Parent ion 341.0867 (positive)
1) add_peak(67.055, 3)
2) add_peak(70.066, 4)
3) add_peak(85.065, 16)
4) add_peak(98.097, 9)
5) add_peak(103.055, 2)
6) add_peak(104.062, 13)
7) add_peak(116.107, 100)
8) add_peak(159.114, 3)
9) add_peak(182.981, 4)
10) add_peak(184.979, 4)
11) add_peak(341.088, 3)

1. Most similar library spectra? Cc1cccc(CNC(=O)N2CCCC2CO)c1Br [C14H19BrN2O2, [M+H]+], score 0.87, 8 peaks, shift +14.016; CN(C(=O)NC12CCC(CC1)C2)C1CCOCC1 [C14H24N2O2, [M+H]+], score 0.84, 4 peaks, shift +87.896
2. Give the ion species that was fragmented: [M+H]+
3. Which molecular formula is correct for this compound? C15H21BrN2O2
4. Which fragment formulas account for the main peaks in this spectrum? 116.107 C6H14NO+, 104.062 C8H8+, 98.097 C6H12N+, 85.065 C5H9O+, 70.066 C4H8N+
5. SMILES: CC(NC(=O)N(C)CC1CCCO1)c1ccc(Br)cc1
6. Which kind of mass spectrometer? Bruker timsTOF Pro 2
7. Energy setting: stepped 20/40/60 eV
8. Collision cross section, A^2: 174.3
